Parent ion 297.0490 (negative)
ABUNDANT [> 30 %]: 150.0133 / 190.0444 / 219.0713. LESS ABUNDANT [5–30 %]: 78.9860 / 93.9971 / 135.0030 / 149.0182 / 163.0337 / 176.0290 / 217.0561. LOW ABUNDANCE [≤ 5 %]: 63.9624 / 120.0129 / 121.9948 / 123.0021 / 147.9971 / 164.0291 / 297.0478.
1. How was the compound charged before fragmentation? [M-H]-
2. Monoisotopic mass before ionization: 298.0558
3. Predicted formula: C11H14N4O2S2
4. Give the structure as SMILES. CS(=O)(=O)N1CCC(Nc2ncnc3sccc23)C1
5. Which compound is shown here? 1-methanesulfonyl-N-{thieno[2,3-d]pyrimidin-4-yl}pyrrolidin-3-amine
6. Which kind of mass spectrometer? Bruker timsTOF Pro 2
7. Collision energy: 40 eV
8. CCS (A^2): 162.4
